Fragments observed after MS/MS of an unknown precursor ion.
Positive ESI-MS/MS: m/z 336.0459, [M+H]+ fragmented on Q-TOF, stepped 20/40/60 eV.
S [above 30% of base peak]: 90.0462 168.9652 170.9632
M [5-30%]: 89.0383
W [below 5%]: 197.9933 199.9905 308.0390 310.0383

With [M+H]+ as the ion type, we get M = 336.0459 - 1.0073 = 335.0386.
The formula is C13H14BrN5O (+1.3 ppm, RDBE 9).
So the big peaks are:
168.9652 C7H6Br+, loss of C6H9N5O
90.0462 C7H6+, loss of C6H9BrN5O
89.0383 C7H5+, loss of C6H10BrN5O
Which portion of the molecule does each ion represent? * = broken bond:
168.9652 *Cc1ccccc1Br
90.0462 *Cc1ccccc1*
89.0383 *Cc1ccccc1*
The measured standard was N-[(2-bromophenyl)methyl]-N-cyclopropyl-2-(1H-1,2,3,4-tetrazol-1-yl)acetamide (C13H14BrN5O), SMILES n1ncn(CC(=O)N(Cc2ccccc2Br)C2CC2)n1.
